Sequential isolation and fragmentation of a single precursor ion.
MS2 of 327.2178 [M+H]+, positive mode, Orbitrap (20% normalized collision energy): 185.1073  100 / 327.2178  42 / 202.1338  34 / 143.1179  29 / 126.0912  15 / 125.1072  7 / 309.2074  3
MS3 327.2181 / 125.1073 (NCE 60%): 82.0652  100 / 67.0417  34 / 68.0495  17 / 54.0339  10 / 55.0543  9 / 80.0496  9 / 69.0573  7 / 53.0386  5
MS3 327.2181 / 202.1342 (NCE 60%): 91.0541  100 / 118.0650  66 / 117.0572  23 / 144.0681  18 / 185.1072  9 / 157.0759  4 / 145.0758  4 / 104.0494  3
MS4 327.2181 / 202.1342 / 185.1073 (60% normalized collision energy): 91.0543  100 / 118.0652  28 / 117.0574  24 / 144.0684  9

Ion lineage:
C19H27N4O+, minus C12H14N2O gives C7H13N2+
C19H27N4O+, minus C7H11NO gives C12H16N3+, minus H3N gives C12H13N2+
Question: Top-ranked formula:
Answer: C19H26N4O
Question: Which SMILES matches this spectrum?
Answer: CCC(NC(=O)CCC1CCNC1)c1ncc(-c2ccccc2)[nH]1
